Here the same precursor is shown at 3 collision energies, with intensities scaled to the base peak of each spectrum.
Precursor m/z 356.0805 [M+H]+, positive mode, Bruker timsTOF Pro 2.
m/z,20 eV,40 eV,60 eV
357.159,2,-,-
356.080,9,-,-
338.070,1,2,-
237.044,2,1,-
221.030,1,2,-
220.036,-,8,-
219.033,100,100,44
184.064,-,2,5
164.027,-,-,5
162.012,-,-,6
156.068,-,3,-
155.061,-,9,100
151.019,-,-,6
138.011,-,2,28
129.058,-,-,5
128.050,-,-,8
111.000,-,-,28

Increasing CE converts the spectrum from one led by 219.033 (C11H8ClN2O+) to one led by 155.061 (C10H7N2+).
Fragments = 219.033 C11H8ClN2O+; 155.061 C10H7N2+; 111.000 C6H4Cl+
Formula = C18H14ClN3O3
Smiles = Cc1cn(-c2ccccc2Cl)nc1C(=O)Nc1ccc2c(c1)OCO2
